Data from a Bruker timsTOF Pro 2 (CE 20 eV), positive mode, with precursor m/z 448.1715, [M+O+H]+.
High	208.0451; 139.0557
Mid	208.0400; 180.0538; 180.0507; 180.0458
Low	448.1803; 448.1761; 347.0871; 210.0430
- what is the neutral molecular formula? C22H26FN3O3S
- Molecular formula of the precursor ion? C22H27FN3O4S+
- Substructures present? amide, methoxy, tertiary amine, benzene ring, piperazine, pyrrolidine, thiophene
- What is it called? 1-[(3-fluoro-4-methoxyphenyl)methyl]-4-[1-(thiophene-2-carbonyl)pyrrolidine-2-carbonyl]piperazine
- Canonical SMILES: COc1ccc(CN2CCN(C(=O)C3CCCN3C(=O)c3cccs3)CC2)cc1F
